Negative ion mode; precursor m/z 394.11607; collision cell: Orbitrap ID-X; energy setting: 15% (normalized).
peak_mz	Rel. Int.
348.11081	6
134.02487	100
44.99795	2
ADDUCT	[M+HCOO]-
FORMULA	C18H15N5O3
PRECURSOR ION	C19H16N5O5-
FRAGMENTS	348.11081 C18H14N5O3-, 134.02487 C7H4NO2-
NEUTRAL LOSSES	CH2O2 (formic acid from the adduct) to 348.11081
SMILES	c1(-c2ccco2)cc(C(=O)NCc2cc(-c3ccncc3)nn2C)no1
